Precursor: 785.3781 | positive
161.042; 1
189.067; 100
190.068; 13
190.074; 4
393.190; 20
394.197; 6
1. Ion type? [2M+H]+
2. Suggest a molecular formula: C22H24N4O3
3. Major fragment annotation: 189.067 C10H9N2O2+
4. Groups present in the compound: amide, benzene ring, piperazine, imidazole
5. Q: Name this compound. 2-ethoxy-5-[4-(4-methylbenzoyl)piperazine-1-carbonyl]-1H-1,3-benzodiazole
6. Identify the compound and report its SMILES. CCOc1nc2cc(C(=O)N3CCN(C(=O)c4ccc(C)cc4)CC3)ccc2[nH]1
7. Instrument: Bruker timsTOF Pro 2
8. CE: 40 eV
9. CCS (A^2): 282.9
